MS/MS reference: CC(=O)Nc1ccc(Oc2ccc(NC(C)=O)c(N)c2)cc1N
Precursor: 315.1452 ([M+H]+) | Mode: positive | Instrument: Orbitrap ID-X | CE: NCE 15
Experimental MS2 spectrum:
mz	intensity	assignment
273.135	100.0	C14H17N4O2+
315.145	52.2	C16H19N4O3+
255.124	20.9	C14H15N4O+
297.135	20.6	C16H17N4O2+
165.066	12.1	C8H9N2O2+
